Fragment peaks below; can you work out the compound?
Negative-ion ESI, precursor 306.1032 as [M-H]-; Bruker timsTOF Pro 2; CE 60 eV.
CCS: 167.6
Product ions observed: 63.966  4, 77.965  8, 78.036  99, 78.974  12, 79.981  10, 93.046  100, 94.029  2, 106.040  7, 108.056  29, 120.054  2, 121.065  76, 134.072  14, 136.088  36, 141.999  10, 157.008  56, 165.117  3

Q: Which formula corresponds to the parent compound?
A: C13H17N5O2S
Q: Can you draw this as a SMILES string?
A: Cc1nc(C2CCN(S(=O)(=O)c3cccnc3)CC2)n[nH]1
Q: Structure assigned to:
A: 3-{[4-(5-methyl-1H-1,2,4-triazol-3-yl)piperidin-1-yl]sulfonyl}pyridine
